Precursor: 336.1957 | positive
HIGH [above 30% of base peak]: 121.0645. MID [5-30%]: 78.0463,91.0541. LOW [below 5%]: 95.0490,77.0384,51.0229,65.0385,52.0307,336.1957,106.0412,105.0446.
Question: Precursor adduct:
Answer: [M+H]+
Question: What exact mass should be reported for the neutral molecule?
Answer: 335.1885
Question: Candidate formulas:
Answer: C22H25NO2 (-0.3 ppm), C14H27ClFN5O (-1.2 ppm), C15H25N7S (-2.4 ppm); 14 CHNOPSFCl formulas within 5 ppm
Question: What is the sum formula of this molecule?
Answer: C22H25NO2
Question: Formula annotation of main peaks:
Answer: 121.0645 C8H9O+; 91.0541 C7H7+; 78.0463 C6H6+
Question: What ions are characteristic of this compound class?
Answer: 121.0645 = methoxybenzyl; 91.0541 = benzyl/tropylium; 77.0384 = phenyl
Question: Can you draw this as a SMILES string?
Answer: c1cc(OC)ccc1CNCCC(c1ccc(C)cc1)c1ccco1
Question: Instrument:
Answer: Orbitrap ID-X, MSn scans merged into one pseudo-MS2
Question: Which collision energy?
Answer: merged NCE 15/20/30/40/60
